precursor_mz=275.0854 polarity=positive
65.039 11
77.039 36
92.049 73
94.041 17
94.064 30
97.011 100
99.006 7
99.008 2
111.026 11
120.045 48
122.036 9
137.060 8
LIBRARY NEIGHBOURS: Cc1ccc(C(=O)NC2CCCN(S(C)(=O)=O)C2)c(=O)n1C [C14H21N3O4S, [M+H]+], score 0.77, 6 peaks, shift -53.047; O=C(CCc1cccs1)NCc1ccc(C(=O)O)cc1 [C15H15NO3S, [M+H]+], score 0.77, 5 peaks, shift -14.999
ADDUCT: [M+H]+
NEUTRAL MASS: 274.0776
FORMULA: C14H14N2O2S
SMILES: NC(=O)c1ccc(NC(=O)CCc2ccsc2)cc1
NAME: 4-[3-(thiophen-3-yl)propanamido]benzamide
INSTRUMENT: Bruker timsTOF Pro 2
COLLISION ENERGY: 60 eV
CCS: 167.3
